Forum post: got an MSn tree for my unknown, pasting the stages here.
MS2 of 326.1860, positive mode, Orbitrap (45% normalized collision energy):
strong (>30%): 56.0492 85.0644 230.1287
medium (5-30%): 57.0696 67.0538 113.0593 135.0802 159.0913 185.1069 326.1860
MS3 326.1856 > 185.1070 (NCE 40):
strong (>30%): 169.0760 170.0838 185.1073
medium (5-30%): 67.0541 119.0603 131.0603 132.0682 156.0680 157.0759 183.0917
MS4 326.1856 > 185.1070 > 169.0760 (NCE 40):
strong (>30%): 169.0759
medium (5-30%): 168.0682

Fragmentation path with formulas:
C19H24N3O2+ -(C7H11NO2)-> C12H13N2+ -(CH4)-> C11H9N2+
Adduct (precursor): [M+H]+. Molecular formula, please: C19H23N3O2. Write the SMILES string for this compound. O=C(C1CCOCC1)N1CC(n2c(C3CC3)nc3ccccc32)C1.
